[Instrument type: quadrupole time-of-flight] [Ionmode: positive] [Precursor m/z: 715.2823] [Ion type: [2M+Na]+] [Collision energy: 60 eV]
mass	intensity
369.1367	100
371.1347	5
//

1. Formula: C17H22N4O2S
